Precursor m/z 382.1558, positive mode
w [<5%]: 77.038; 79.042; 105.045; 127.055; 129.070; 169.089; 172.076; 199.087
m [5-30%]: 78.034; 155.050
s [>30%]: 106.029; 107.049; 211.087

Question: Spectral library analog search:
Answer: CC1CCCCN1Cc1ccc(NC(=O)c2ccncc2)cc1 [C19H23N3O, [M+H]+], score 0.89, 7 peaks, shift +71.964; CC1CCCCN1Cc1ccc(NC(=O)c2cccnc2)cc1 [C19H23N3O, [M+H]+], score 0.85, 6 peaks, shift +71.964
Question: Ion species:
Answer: [M+H]+
Question: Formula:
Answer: C24H19N3O2
Question: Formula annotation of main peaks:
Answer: 211.087 C13H11N2O+; 199.087 C12H11N2O+; 172.076 C11H10NO+; 155.050 C11H7O+; 106.029 C6H4NO+; 105.045 C6H5N2+; 78.034 C5H4N+
Question: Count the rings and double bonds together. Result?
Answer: 17
Question: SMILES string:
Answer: O=C(Nc1ccc(CNC(=O)c2cccc3ccccc23)cc1)c1ccncc1
Question: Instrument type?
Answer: Bruker timsTOF Pro 2
Question: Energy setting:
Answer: 40 eV
Question: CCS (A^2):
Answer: 184.0
